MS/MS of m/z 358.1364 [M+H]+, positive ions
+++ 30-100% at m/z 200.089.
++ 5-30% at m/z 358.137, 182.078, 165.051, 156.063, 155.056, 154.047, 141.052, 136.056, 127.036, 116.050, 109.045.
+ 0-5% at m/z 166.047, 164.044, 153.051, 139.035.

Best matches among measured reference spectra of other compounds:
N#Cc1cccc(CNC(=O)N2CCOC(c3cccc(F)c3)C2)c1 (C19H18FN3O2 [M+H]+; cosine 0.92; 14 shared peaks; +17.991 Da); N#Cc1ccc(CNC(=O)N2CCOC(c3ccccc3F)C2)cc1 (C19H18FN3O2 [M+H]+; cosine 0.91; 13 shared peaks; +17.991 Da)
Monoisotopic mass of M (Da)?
357.1289
Proposed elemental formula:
C19H17F2N3O2
What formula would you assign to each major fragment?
200.089 C10H12F2NO+; 182.078 C10H10F2N+; 155.056 C8H7F2N+; 127.036 C7H5F2+; 116.050 C8H6N+
Annotated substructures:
nitrile; urea; benzene ring; morpholine; aryl fluoride
Annotation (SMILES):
N#Cc1cccc(CNC(=O)N2CCOC(c3ccc(F)c(F)c3)C2)c1
Which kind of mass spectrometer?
Bruker timsTOF Pro 2
CE:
20/40/60 eV combined
CCS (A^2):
188.1
